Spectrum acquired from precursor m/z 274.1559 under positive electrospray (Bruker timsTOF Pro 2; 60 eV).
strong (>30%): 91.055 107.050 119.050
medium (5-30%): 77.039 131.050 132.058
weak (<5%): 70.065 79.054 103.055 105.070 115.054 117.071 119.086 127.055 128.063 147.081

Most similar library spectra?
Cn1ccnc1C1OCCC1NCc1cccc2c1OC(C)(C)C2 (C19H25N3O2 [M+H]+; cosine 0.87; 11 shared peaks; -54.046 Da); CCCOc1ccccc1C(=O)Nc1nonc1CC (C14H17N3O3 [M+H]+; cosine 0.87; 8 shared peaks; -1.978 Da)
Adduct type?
[M+H]+
Calculate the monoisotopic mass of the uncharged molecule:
273.1477
Formulas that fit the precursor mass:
C10H22F3N3S (-0.1 ppm), C15H19N3O2 (+3.3 ppm), C14H24ClNO2 (-3.4 ppm), C9H21F2N3O4 (-5.1 ppm), C10H17F2N7 (-10.0 ppm); 14 CHNOPSFCl formulas within 10 ppm
Elemental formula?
C15H19N3O2
Hydrogen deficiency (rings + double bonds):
8
What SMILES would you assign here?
Cc1nc(CN2CCC(c3ccc(O)cc3)CC2)no1
